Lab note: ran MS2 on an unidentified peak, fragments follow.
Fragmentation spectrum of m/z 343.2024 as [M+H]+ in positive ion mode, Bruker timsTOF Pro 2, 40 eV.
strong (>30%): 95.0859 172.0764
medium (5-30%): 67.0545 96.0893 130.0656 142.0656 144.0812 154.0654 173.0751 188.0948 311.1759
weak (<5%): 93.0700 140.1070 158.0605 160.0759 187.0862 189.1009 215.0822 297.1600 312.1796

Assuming [M+H]+, what neutral mass results? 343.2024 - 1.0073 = 342.1951 Da.
How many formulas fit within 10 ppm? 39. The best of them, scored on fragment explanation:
C13H26N8OS +0.3 ppm, 73%
C11H28FN6O3P +2.0 ppm, 85%
C20H26N2O3 +2.3 ppm, 90%
C10H24F2N8O3 +3.4 ppm, 69%
Formula C20H26N2O3 matches the most product ion signal (+2.3 ppm, 9 rings plus double bonds).
Assigned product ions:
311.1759 C19H23N2O2+, loss of methanol (CH4O)
172.0764 C11H10NO+, loss of C9H17NO2
144.0812 C10H10N+, loss of C10H17NO3
142.0656 C10H8N+, loss of C10H19NO3
130.0656 C9H8N+, loss of C11H19NO3
95.0859 C7H11+, loss of C13H16N2O3
67.0545 C5H7+, loss of C15H20N2O3
Fragment-to-structure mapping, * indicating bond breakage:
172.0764 *Cc1cc(OC)nc2ccccc12
144.0812 *Cc1cc(*)nc2ccccc12
142.0656 *Cc1cc(*)nc2ccccc12
130.0656 *c1cc(*)c2ccccc2n1
Result: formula C20H26N2O3, SMILES C(CC1(C(=O)NCc2cc(OC)nc3ccccc23)CCCC1)OC
Similar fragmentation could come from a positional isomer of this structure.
